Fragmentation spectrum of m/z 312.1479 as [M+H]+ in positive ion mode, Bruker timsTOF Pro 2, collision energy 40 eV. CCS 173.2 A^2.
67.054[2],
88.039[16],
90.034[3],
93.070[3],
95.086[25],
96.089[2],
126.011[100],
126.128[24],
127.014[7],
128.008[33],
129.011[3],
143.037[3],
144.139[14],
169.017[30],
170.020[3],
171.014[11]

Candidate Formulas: C10H19F2N5O4 (+0.4 ppm), C15H22ClN3O2 (+1.8 ppm), C8H18F5N5O2 (+8.2 ppm); 30 CHNOPSFCl formulas within 10 ppm
Formula: C15H22ClN3O2
Fragments: 169.017 C7H6ClN2O+; 126.011 C6H5ClN+; 95.086 C7H11+
Rdbe: 6
Groups: alcohol; urea; pyridine; aryl chloride
Smiles: C(=O)(NCc1ccc(Cl)cn1)N(C)CC1CCCCC1O
